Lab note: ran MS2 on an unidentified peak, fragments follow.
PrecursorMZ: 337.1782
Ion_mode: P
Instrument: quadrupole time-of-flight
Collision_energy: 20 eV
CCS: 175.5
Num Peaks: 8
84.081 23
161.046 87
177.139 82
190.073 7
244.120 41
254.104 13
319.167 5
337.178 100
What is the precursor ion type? [M+H]+
Candidate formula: C18H20N6O
SMILES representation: O=C(Cc1nc2ncccn2n1)N1CCC(Nc2ccccc2)CC1
